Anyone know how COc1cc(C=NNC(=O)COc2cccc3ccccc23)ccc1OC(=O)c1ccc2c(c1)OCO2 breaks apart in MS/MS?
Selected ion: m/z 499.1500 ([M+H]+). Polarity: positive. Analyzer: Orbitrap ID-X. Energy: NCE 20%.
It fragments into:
499.149 230 <C28H23N2O7+>; 481.139 205 <C28H21N2O6+>; 355.091 65 <C18H15N2O6+>;
315.097 501 <C16H15N2O5+>; 185.059 120 <C12H9O2+>; 149.023 999 <C8H5O3+>
